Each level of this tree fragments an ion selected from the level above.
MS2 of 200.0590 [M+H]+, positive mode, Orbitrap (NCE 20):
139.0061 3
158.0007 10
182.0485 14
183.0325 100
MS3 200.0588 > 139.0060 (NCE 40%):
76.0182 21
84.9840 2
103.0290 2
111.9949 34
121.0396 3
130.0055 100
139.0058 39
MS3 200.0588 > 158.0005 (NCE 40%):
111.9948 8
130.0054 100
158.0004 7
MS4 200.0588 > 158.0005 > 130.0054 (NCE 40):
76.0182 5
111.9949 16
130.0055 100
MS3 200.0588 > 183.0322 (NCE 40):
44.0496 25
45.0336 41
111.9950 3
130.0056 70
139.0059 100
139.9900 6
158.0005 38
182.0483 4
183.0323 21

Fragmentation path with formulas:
C8H11ClN3O+ -(C2H7NO)-> C6H4ClN2+
C8H11ClN3O+ -(H3N)-> C8H8ClN2O+
- Anyone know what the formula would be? C8H10ClN3O
- Predicted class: Pyridinecarboxylic acids and derivatives
- Connectivity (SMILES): NCCNC(=O)c1ccc(Cl)cn1
- Title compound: Lazabemide
